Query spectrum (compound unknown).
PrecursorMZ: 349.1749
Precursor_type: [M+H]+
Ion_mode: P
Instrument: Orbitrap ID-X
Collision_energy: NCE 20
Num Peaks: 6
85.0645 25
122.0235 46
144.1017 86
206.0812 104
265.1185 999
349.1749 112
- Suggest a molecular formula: C18H24N2O5
- Compound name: methyl 1-[6-(oxan-4-yloxy)pyridine-3-carbonyl]piperidine-2-carboxylate
- Putative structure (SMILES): COC(=O)C1CCCCN1C(=O)c1ccc(OC2CCOCC2)nc1
